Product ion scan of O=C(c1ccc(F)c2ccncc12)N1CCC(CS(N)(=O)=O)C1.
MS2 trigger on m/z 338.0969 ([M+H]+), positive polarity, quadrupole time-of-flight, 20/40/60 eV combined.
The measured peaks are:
{"moz": [101.039, 126.034, 146.040, 147.048, 161.064, 174.036, 176.051, 338.098],
 "h": [47, 47, 186, 424, 63, 550, 704, 1000],
 "ann": ["", "C9H4N+", "C9H5FN+", "", "", "", "C10H7FNO+", "C15H17FN3O3S+"]}
